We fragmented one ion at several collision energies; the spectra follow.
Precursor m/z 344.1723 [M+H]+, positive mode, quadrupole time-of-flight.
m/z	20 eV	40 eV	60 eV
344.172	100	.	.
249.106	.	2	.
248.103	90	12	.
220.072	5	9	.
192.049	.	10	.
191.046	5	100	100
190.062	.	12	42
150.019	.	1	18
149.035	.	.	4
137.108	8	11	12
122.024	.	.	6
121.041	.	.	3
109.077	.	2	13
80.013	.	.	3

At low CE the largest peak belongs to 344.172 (C17H22N5O3+); by high CE, 191.046 (C9H7N2O3+) is largest.
FRAGMENTS	248.103 C12H14N3O3+; 191.046 C9H7N2O3+; 190.062 C9H8N3O2+; 137.108 C8H13N2+; 109.077 C6H9N2+
FORMULA	C17H21N5O3
SMILES	Cc1cc(C)n(CCCNC(=O)c2c(C)oc3ncn(C)c(=O)c23)n1
